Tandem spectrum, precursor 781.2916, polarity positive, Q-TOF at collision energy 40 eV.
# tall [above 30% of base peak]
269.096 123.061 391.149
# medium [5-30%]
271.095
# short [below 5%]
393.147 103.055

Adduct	[2M+H]+
Formula	C20H23FN2O3S
Fragments	269.096 C12H17N2O3S+; 123.061 C8H8F+
Smiles	Cc1ccc(S(=O)(=O)N2CCCC2)cc1C(=O)NC(C)c1ccc(F)cc1
